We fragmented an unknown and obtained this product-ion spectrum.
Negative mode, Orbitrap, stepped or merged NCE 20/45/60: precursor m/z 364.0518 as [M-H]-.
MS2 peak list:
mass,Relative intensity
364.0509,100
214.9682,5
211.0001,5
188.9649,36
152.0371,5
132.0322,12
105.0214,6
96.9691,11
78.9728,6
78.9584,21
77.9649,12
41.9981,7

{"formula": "C16H16ClN3O3S", "class": "Benzene and substituted derivatives / Benzenesulfonamides", "groups": "amide, aniline nitrogen, sulfonamide, benzene ring, aryl chloride", "smiles": "c1cc(Cl)c(S(N)(=O)=O)cc1C(=O)NN1c2ccccc2CC1C", "name": "Indapamide"}
